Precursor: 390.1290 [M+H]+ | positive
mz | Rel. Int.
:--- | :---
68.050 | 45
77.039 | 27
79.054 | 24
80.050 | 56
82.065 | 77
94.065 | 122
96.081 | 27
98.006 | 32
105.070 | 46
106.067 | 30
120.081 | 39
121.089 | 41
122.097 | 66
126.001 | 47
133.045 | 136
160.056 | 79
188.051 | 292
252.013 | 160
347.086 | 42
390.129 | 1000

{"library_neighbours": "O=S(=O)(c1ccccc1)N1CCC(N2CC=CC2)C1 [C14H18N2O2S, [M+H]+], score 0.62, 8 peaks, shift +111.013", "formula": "C19H20FN3O3S", "fragments": "252.013 C11H7FNO3S+, 188.051 C11H7FNO+, 94.065 C6H8N+", "rdbe": "11", "smiles": "O=S(=O)(NC12CC3CCC(N3)C1C2)c1cccnc1Oc1ccc(F)cc1", "instrument": "Bruker timsTOF Pro 2", "collision_energy": "20/40/60 eV combined", "ccs": "193.0"}
